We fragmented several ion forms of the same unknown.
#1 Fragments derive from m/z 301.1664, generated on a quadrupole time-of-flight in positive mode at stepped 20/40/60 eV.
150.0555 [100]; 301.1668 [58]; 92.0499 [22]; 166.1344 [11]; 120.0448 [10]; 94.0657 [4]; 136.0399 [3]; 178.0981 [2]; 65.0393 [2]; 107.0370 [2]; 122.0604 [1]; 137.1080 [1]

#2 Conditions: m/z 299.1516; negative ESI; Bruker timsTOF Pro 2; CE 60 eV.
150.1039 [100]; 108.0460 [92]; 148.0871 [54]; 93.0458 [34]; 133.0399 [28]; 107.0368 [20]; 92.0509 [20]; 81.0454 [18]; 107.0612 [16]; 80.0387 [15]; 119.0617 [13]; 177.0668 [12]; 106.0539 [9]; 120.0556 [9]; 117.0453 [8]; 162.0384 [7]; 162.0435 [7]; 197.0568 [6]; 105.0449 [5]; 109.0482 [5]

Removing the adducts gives 300.1591 from 301.1664 as [M+H]+, 300.1589 from 299.1516 as [M-H]-.
1. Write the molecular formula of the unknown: C16H20N4O2
2. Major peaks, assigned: from the [M-H]- precursor, 150.1039 C8H12N3-; 148.0871 C8H10N3-; 133.0399 C7H5N2O-; 108.0460 C6H6NO-; 93.0458 C5H5N2-
3. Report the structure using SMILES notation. COc1nc(C)ccc1C(=O)N1CCCC(c2ncc[nH]2)C1
